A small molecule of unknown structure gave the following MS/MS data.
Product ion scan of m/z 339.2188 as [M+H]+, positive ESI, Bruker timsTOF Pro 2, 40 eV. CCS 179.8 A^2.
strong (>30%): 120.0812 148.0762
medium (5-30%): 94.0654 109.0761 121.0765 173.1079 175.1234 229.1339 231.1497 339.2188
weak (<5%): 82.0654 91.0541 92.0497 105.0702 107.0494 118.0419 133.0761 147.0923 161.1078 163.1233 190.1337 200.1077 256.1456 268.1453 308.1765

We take [M+H]+, so the intact neutral weighs 339.2188 - 1.0073 = 338.2115 Da.
Mass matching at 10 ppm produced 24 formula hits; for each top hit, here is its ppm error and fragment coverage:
C17H27FN4O2 -0.8 ppm, 95%
C18H31N2O2P -2.3 ppm, 95%
C20H26N4O +2.5 ppm, 99%
C19H31ClN2O -2.9 ppm, 91%
C17H30N4OS -7.4 ppm, 95%
The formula C20H26N4O best accounts for the observed fragments, at +2.5 ppm and RDBE 10.
MS2 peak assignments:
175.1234 C11H15N2+, loss of C9H12N2O
148.0762 C9H10NO+, loss of C11H17N3
121.0765 C7H9N2+, loss of C13H18N2O
120.0812 C8H10N+, loss of C12H17N3O
109.0761 C6H9N2+, loss of C14H18N2O
Assigned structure CNC(=O)c1ccc(CN2CCC(CNc3cccc(C)n3)C2)cc1; molecular formula C20H26N4O.
